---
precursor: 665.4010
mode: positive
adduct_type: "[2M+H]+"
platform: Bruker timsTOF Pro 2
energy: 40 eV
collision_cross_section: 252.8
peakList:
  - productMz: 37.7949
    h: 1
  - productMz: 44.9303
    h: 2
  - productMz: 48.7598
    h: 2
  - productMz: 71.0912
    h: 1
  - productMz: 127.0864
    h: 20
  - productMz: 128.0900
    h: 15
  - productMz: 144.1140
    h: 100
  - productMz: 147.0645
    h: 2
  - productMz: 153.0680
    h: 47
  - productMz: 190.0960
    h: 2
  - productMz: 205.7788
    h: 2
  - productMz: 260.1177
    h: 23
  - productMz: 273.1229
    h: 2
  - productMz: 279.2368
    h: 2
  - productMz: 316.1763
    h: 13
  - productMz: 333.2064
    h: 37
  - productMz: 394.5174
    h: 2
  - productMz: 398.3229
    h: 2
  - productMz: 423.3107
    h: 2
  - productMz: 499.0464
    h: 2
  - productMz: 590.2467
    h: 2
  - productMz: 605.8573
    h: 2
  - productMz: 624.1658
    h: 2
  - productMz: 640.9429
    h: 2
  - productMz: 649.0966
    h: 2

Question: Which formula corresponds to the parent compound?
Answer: C16H24N6O2
Question: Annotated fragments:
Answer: 316.1763 C16H22N5O2+; 144.1140 C6H14N3O+; 127.0864 C6H11N2O+
Question: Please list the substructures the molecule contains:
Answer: nitrile, urea, piperidine
Question: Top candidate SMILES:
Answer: CC(C)(C)n1cc(C#N)cc1NC(=O)NC1CCN(C(N)=O)CC1
